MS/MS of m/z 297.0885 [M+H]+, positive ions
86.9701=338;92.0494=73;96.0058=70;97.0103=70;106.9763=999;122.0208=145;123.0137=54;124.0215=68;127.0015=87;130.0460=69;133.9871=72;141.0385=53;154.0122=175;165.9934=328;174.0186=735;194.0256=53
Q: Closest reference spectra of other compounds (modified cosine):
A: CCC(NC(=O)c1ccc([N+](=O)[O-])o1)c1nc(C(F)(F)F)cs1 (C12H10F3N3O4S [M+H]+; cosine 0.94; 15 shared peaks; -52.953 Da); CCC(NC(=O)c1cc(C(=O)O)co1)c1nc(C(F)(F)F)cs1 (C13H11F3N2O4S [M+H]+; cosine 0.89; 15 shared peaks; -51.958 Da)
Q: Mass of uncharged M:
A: 296.0806
Q: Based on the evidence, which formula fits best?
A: C11H15F3N2O2S
Q: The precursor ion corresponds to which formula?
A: C11H16F3N2O2S+
Q: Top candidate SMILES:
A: CCC(NC(=O)C(C)OC)c1nc(C(F)(F)F)cs1
Q: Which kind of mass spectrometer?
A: Bruker timsTOF Pro 2
Q: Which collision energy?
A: 60 eV
Q: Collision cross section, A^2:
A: 158.2
